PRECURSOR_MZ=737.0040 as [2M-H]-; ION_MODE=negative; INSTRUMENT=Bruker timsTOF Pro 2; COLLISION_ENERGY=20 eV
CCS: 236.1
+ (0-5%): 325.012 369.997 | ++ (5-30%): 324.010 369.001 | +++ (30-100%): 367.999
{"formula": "C11H10F3N3O4S2"}
